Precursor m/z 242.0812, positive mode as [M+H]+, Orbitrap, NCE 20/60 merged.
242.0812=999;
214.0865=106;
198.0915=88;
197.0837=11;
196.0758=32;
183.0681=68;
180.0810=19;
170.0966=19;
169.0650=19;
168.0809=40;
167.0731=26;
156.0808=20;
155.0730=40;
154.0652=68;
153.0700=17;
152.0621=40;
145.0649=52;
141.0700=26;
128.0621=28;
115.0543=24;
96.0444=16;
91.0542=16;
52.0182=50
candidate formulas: C14H11NO3 (+0.1 ppm), C9H14F3NOS (-3.7 ppm), C8H17Cl2N3O (-3.9 ppm); 11 CHNOPSFCl formulas within 5 ppm
formula: C14H11NO3
fragments: 214.0865 C13H12NO2+; 198.0915 C13H12NO+; 154.0652 C11H8N+
neutral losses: CO (carbon monoxide) to 214.0865; CO2 (carbon dioxide) to 198.0915
groups: carboxylic acid; benzene ring; pyridine
smiles: O=C(O)c1cncc(-c2ccc3c(c2)CCO3)c1
